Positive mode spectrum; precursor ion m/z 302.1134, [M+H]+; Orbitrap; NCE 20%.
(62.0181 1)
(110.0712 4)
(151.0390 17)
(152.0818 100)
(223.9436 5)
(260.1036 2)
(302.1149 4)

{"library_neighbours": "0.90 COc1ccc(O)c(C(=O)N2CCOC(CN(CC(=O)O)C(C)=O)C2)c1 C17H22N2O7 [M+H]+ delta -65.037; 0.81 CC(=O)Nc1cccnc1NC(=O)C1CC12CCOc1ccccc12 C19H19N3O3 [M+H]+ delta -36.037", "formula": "C15H15N3O4", "fragments": "151.0390 C8H7O3+", "name": "2-{[3-(acetylamino)-2-pyridinyl]oxy}-5-methoxybenzamide", "smiles": "COc1ccc(Oc2ncccc2NC(C)=O)c(C(N)=O)c1"}
